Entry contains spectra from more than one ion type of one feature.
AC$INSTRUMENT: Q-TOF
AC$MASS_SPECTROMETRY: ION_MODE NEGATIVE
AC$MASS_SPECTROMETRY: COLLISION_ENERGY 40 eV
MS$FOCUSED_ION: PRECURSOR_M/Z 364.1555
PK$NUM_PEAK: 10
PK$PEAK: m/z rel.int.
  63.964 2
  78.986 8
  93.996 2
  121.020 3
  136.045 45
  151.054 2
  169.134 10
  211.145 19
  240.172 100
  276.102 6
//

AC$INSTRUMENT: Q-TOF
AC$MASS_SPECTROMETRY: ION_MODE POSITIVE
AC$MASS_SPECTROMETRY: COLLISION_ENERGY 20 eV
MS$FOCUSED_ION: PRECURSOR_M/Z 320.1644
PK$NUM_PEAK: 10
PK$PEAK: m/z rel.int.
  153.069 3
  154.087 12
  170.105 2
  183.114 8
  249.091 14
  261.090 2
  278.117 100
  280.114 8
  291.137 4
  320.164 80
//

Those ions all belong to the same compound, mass 319.1573 from 364.1555 as [M+HCOO]-, 319.1571 from 320.1644 as [M+H]+.
formula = C13H25N3O4S
fragments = from the [M+HCOO]- precursor, 240.172 C12H22N3O2-, 211.145 C11H19N2O2-, 169.134 C9H17N2O-, 136.045 C4H10NO2S-, 78.986 CH3O2S-
smiles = CC(C)N(CCCNC(=O)C1CCC(=O)NC1)S(C)(=O)=O
